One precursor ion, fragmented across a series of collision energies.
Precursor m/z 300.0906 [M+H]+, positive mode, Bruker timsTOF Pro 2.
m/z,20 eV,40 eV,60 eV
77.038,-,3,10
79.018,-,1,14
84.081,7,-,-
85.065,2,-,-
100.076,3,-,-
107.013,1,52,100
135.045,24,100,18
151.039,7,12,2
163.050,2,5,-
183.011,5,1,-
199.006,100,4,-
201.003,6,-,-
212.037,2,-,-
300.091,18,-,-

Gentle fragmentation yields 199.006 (C8H7O4S+) as the main ion, while stronger fragmentation makes 107.013 (C6H3O2+) the main ion.
Q: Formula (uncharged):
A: C13H17NO5S
Q: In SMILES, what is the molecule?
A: C1CC(CNS(=O)(=O)c2ccc3c(c2)OCCO3)CO1
